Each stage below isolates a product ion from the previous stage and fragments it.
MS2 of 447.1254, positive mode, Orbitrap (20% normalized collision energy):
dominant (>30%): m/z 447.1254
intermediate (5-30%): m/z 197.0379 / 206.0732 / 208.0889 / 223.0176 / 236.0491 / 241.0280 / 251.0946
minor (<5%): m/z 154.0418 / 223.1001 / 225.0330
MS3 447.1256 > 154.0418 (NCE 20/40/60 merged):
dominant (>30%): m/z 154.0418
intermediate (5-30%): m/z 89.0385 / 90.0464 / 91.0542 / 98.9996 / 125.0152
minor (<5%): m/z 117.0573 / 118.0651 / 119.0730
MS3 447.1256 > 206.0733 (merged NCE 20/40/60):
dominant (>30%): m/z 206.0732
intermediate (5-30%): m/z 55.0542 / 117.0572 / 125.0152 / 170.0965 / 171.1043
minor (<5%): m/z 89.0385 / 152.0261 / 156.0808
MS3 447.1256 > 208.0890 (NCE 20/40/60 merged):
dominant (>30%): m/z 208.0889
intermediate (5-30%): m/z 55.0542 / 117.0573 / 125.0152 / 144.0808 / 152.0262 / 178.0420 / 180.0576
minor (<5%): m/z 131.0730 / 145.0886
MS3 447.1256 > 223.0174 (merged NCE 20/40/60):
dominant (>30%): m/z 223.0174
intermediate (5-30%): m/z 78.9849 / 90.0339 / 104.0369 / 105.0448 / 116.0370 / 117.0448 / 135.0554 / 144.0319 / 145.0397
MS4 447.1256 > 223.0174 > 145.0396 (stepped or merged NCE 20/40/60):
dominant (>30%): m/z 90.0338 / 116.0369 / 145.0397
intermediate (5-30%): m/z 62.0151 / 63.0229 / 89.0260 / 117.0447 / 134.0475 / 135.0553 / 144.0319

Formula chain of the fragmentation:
C21H24ClN4O3S+ -(C13H15N3O3S)-> C8H9ClN+
C21H24ClN4O3S+ -(C9H11N3O3S)-> C12H13ClN+
C21H24ClN4O3S+ -(C9H9N3O3S)-> C12H15ClN+
C21H24ClN4O3S+ -(C12H17ClN2)-> C9H7N2O3S+ -(CH2O2S)-> C8H5N2O+
ADDUCT: [M+H]+
FORMULA: C21H23ClN4O3S
SMILES: C1CN(c2cc(Cl)ccc2C)CC1CNC(=O)c1nc(S(C)(=O)=O)n2ccccc12
